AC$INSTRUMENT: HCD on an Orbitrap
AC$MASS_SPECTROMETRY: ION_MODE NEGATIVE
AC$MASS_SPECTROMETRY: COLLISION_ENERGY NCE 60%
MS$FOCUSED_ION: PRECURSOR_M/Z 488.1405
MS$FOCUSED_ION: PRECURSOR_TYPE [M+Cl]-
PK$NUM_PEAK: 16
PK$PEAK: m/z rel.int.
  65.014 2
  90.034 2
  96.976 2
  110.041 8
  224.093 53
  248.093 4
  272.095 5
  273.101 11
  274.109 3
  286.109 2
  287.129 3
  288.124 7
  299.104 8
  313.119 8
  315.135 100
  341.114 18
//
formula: C25H20FN7O
smiles: Cn1cc(-c2ccc3c(Nc4cccc(NC(=O)Nc5cccc(F)c5)c4)ncnc3c2)cn1
name: SP-96
